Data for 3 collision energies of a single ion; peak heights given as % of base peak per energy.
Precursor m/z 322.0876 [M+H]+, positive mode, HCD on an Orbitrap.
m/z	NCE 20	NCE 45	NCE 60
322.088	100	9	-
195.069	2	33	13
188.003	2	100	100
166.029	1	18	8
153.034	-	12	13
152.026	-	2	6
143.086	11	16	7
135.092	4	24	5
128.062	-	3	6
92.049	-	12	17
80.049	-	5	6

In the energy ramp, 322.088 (C16H18Cl2N3+) starts as the base peak and 188.003 (C8H8Cl2N+) ends as it.
FORMULA	C16H17Cl2N3
SMILES	C(c1ccncc1)N1CCN(c2cccc(Cl)c2Cl)CC1
NAME	1-(2,3-dichlorophenyl)-4-[(pyridin-4-yl)methyl]piperazine
